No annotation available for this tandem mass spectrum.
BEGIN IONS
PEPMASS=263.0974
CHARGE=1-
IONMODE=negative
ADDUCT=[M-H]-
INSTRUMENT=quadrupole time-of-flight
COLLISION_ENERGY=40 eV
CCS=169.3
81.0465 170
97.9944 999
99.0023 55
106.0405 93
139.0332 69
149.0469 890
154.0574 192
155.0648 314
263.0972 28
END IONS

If [M-H]- is correct, the neutral compound is 263.0974 + 1.0073 = 264.1047 Da.
19 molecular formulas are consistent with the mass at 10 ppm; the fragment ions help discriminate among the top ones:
C12H16N4OS +0.7 ppm, 84%
C9H17FN4O2S -3.6 ppm, 52%
C10H21N2O2PS -5.5 ppm, 52%
With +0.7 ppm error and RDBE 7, C12H16N4OS fits the fragments better than the alternatives.
Working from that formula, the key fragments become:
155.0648 C7H11N2S-, loss of C5H4N2O
154.0574 C7H10N2S-, loss of C5H5N2O
139.0332 C6H7N2S-, loss of C6H8N2O
106.0405 C5H4N3-, loss of C7H11NOS
99.0023 C3H3N2S-, loss of C9H12N2O
97.9944 C3H2N2S-, loss of C9H13N2O
81.0465 C4H5N2-, loss of C8H10N2OS
The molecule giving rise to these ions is Cn1cc(C(=O)Nc2nc(C(C)(C)C)cs2)cn1 (C12H16N4OS).
